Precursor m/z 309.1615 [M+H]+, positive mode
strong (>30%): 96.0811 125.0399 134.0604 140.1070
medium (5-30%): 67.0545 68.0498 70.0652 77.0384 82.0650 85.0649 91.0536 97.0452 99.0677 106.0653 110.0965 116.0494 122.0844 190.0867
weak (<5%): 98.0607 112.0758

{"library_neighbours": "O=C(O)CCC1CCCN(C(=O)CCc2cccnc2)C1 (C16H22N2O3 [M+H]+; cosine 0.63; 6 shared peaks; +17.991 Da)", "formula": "C16H21FN2O3", "fragments": "140.1070 C8H14NO+, 134.0604 C8H8NO+, 125.0399 C7H6FO+, 97.0452 C6H6F+, 96.0811 C6H10N+", "smiles": "O=C(COc1ccccc1F)N1CC(NC2CCOCC2)C1", "instrument": "Bruker timsTOF Pro 2", "collision_energy": "40 eV", "ccs": "171.1"}
